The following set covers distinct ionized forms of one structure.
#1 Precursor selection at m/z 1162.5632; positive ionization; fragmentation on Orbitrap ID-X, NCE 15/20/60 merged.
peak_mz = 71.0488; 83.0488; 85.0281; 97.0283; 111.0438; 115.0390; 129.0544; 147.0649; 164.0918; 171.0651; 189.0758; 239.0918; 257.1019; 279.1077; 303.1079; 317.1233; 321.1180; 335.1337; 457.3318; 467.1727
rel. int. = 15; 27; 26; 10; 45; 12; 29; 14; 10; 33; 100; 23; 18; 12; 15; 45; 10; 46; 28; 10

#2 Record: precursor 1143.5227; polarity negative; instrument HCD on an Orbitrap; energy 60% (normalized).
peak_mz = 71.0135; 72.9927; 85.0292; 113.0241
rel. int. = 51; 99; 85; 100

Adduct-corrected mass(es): 1144.5294 from 1162.5632 as [M+NH4]+; 1144.5300 from 1143.5227 as [M-H]-.
1. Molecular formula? C55H84O25
2. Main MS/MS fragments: from the [M+NH4]+ precursor, 335.1337 C14H23O9+; 317.1233 C14H21O8+; 189.0758 C8H13O5+; 129.0544 C6H9O3+; 111.0438 C6H7O2+
3. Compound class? Terpene glycosides
4. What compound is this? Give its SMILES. CC(=O)OC1C(C)OC(OC(=O)C23CCC(C)(C)CC2C2=CCC4C5(C)CC(O)C(OC6OC(C(=O)O)C(O)C(O)C6O)C(C)(C(=O)O)C5CCC4(C)C2(C)CC3)C(OC2OC(C)C(O)C(O)C2O)C1OC1OCC(O)(CO)C1O
